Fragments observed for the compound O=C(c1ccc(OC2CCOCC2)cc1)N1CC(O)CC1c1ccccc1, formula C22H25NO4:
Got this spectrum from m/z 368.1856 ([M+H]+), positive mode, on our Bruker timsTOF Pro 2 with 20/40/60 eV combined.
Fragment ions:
High (30-100%):
368.1863	121.0290
Mid (5-30%):
205.0867	93.0341
CCS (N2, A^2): 196.9
